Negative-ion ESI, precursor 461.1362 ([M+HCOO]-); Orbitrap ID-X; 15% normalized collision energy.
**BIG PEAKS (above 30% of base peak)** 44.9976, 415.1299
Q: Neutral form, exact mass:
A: 416.1372
Q: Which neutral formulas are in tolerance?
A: C15H22F2N8S2 (+0.7 ppm), C24H20N2O5 (+1.9 ppm), C12H27Cl2N8O2P (+2.0 ppm), C21H24ClF3O3 (+3.3 ppm), C15H22F5N4O2P (-4.9 ppm); 101 CHNOPSFCl formulas within 5 ppm
Q: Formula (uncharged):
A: C24H20N2O5
Q: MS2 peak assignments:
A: 415.1299 C24H19N2O5-, 44.9976 CHO2-
Q: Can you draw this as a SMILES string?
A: CCN1C(=O)c2ccccc2Oc2ccc(C(=O)NCc3ccc4c(c3)OCO4)cc21
Q: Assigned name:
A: N-(1,3-BENZODIOXOL-5-YLMETHYL)-10-ETHYL-11-OXO-10,11-DIHYDRODIBENZO[B,F][1,4]OXAZEPINE-8-CARBOXAMIDE
